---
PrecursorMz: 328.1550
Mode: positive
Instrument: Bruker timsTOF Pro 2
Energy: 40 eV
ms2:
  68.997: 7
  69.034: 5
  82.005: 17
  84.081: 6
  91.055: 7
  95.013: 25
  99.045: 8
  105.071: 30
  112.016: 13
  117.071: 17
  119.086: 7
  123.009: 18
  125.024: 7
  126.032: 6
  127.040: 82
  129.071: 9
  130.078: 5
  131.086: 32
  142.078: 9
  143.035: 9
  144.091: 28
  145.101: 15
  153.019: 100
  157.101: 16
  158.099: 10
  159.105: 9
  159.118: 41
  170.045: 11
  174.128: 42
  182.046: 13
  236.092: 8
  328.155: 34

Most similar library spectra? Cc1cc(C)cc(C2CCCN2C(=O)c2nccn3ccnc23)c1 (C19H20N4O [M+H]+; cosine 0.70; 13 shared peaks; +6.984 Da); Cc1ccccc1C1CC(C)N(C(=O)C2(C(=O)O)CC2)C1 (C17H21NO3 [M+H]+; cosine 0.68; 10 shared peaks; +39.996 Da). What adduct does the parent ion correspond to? [M+H]+. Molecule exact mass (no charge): 327.1471. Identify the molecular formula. C19H21NO4. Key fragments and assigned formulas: 174.128 C12H16N+; 159.118 C12H15+; 153.019 C7H5O4+; 131.086 C10H11+; 127.040 C6H7O3+; 123.009 C6H3O3+; 105.071 C8H9+; 95.013 C5H3O2+. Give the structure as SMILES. COc1coc(C(=O)N2CCC(C)(c3ccc(C)cc3)C2)cc1=O.
